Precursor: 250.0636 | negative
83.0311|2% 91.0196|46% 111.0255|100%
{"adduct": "[M-H]-", "formula": "C11H10FN3O3", "precursor_ion": "C11H9FN3O3-", "fragments": "111.0255 C6H4FO-", "smiles": "Cc1nonc1NC(=O)COc1ccc(F)cc1", "instrument": "Bruker timsTOF Pro 2", "collision_energy": "60 eV", "ccs": "152.4"}
